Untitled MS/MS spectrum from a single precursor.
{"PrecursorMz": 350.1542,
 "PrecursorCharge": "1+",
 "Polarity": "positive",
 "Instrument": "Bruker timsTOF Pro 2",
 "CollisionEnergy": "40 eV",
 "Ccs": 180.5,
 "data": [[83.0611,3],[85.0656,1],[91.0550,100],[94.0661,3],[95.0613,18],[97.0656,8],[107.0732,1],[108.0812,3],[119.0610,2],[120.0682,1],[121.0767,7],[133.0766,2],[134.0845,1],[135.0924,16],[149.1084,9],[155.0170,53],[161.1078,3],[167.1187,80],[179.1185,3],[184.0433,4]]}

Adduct [M+H]+ -> M = 350.1542 - 1.0073 = 349.1469 Da
formula_candidates=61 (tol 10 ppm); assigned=C17H23N3O3S; error=+2.6 ppm; rdbe=8
Fragments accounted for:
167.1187 C9H15N2O+, loss of C8H9NO2S
155.0170 C7H7O2S+, loss of C10H17N3O
149.1084 C9H13N2+, loss of C8H11NO3S
135.0924 C8H11N2+, loss of C9H13NO3S
97.0656 C6H9O+, loss of C11H15N3O2S
95.0613 C5H7N2+, loss of C12H17NO3S
91.0550 C7H7+, loss of C10H17N3O3S
Substructures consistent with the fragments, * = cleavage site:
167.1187 *C1CCCOC1c1cnn(C)c1
155.0170 *S(=O)(=O)c1ccccc1C
97.0656 *CC1CCCOC1*
95.0613 *C(*)c1cnn(C)c1
Output: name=2-methyl-N-{[(2R,3S)-2-(1-methyl-1H-pyrazol-4-yl)oxan-3-yl]methyl}benzene-1-sulfonamide; formula=C17H23N3O3S; smiles=Cc1ccccc1S(=O)(=O)NCC1CCCOC1c1cnn(C)c1
